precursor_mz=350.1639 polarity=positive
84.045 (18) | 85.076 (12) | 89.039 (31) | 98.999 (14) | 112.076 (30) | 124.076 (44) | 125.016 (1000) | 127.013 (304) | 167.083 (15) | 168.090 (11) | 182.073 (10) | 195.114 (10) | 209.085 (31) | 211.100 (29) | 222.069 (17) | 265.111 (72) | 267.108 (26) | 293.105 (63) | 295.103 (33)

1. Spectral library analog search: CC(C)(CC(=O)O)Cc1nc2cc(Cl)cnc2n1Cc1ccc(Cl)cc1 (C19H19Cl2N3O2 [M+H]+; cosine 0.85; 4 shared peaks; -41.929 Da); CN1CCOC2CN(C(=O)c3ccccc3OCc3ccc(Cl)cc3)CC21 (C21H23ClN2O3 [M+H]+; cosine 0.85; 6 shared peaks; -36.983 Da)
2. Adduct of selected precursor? [M+H]+
3. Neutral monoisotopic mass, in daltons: 349.1557
4. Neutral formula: C18H24ClN3O2
5. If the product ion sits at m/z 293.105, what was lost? C3H7N
6. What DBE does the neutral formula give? 8
7. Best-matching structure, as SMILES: CCN1CC(C(=O)N2CCN(Cc3ccccc3Cl)CC2)CC1=O
8. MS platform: Bruker timsTOF Pro 2
9. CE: 40 eV
10. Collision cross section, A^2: 189.8
